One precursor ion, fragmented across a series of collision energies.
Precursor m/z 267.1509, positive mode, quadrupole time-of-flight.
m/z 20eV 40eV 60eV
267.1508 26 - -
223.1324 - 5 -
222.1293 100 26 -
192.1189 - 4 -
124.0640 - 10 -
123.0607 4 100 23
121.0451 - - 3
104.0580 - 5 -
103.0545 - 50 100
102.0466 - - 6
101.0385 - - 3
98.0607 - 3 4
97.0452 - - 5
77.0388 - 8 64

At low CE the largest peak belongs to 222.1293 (C13H17FNO+); by high CE, 103.0545 (C8H7+) is largest.
Adduct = [M+H]+
Fragments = 222.1293 C13H17FNO+; 123.0607 C8H8F+; 103.0545 C8H7+; 77.0388 C6H5+
Formula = C14H19FN2O2
Smiles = CC1OCCN(CCc2ccccc2F)C1C(N)=O
